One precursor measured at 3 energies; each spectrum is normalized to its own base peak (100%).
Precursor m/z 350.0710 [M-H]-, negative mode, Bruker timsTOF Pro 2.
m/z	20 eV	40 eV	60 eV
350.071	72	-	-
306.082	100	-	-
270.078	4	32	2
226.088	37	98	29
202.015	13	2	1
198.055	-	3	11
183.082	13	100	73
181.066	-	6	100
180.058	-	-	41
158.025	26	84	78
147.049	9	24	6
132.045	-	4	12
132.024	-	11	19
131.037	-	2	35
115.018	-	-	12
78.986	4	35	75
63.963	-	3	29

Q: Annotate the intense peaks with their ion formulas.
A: 306.082 C15H16NO4S-; 270.078 C15H12NO4-; 226.088 C14H12NO2-; 202.015 C10H4NO4-; 198.055 C12H8NO2-; 158.025 C9H4NO2-; 147.049 C6H11O2S-; 132.045 C8H6NO-
Q: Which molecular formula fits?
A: C16H17NO6S
Q: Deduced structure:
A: CS(=O)(=O)C1(C(=O)Nc2ccc3oc(C(=O)O)cc3c2)CCCC1
